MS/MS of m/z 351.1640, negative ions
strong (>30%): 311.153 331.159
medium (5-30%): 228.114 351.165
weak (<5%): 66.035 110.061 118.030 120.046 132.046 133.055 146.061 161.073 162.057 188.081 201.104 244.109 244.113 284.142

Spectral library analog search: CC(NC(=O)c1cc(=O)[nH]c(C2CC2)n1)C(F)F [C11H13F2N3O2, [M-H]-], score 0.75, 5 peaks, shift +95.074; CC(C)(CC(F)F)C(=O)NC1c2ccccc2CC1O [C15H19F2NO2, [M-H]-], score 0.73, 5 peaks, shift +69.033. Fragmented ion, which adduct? [M-H]-. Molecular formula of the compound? C17H22F2N4O2. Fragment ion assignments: 331.159 C17H20FN4O2-, 311.153 C17H19N4O2-, 228.114 C13H14N3O-, 146.061 C9H8NO-. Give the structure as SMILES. Cn1ccnc1C1C(C(=O)NC2CC(F)(F)C2)CCC(=O)N1C1CC1. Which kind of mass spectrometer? Bruker timsTOF Pro 2. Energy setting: stepped 20/40/60 eV. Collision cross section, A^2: 181.6.
